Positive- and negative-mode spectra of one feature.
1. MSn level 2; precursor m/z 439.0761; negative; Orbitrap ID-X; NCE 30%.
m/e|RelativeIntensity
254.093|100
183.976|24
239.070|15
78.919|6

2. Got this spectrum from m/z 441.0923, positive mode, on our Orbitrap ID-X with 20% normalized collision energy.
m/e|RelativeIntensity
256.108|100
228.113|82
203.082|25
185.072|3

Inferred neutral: 440.0834 from 439.0761 as [M-H]-; 440.0850 from 441.0923 as [M+H]+
1. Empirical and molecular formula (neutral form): C21H21BrN4O2
2. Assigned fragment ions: from the [M+H]+ precursor, 256.108 C14H14N3O2+, 228.113 C13H14N3O+, 203.082 C11H11N2O2+
3. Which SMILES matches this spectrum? Cc1cc(Br)ccc1NC(=O)CN(C)C(=O)c1cc(Cc2ccccc2)[nH]n1
